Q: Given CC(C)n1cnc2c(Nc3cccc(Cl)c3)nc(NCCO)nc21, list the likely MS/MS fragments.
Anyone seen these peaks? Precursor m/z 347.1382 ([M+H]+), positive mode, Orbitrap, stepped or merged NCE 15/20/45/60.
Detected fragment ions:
44.0495:6[C2H6N+] 133.0509:6 135.0302:4 160.0620:7[C7H6N5+] 161.0460:4[C7H5N4O+] 219.0437:7 243.0436:3 244.0390:29[C11H7ClN5+] 245.0231:13 245.0592:15 261.0655:4[C11H10ClN6+] 270.0548:16[C13H9ClN5+] 287.0813:29[C13H12ClN6+] 288.0653:10[C13H11ClN5O+] 305.0920:8[C13H14ClN6O+] 347.1385:100[C16H20ClN6O+]
